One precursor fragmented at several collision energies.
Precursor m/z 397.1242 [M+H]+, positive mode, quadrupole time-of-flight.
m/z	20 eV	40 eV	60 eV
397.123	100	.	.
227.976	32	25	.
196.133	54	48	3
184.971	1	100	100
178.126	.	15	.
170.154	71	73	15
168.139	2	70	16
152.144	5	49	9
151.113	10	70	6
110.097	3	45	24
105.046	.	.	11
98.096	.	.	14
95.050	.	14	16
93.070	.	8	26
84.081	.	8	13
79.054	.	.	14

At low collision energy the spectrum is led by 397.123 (C17H26BrN4O2+); at high energy, 184.971 (C6H6BrN2+) takes over.
Question: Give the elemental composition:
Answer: C17H25BrN4O2
Question: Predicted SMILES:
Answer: CC(NC(=O)N1CCCC(C2CCCCO2)C1)c1ncc(Br)cn1
